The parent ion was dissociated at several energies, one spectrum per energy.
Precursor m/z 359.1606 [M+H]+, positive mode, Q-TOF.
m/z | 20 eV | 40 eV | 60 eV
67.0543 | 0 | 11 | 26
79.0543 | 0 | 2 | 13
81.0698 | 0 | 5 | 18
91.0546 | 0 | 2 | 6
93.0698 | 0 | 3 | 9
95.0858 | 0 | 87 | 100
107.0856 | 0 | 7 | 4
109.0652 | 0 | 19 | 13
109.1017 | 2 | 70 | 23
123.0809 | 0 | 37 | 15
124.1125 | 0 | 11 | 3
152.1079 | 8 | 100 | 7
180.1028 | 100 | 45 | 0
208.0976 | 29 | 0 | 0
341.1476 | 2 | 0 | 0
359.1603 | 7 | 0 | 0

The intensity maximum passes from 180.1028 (C10H14NO2+) at low energy to 95.0858 (C7H11+) at high energy.
FRAGMENTS	208.0976 C11H14NO3+, 180.1028 C10H14NO2+, 152.1079 C9H14NO+, 124.1125 C8H14N+, 123.0809 C8H11O+, 109.1017 C8H13+, 109.0652 C7H9O+, 95.0858 C7H11+
FORMULA	C19H22N2O5
SMILES	COC(=O)c1ccc(NC(=O)CN2C(=O)CC3(CCCCC3)C2=O)cc1
